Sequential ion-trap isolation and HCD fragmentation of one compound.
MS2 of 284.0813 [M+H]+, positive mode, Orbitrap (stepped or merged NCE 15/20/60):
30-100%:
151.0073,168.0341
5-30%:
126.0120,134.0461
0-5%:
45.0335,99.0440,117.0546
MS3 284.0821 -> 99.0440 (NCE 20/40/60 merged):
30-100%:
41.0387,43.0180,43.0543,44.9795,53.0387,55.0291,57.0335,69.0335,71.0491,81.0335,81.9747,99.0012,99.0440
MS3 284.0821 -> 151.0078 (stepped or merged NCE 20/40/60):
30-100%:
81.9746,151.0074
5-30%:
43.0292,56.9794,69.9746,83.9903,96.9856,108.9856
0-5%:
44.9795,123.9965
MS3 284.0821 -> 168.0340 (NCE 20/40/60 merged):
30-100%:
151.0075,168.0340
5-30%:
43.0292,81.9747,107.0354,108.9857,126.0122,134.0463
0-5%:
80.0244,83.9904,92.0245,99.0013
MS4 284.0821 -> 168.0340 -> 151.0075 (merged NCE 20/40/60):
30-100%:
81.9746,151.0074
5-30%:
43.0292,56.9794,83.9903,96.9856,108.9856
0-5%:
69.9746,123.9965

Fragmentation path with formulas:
C10H14N5O3S+ -(C5H7N5OS)-> C5H7O2+
C10H14N5O3S+ -(C5H11NO3)-> C5H3N4S+
C10H14N5O3S+ -(C5H8O3)-> C5H6N5S+ -(H3N)-> C5H3N4S+
Give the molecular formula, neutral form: C10H13N5O3S. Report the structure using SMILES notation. Nc1nc(S)c2ncn(C3CC(O)C(CO)O3)c2n1.
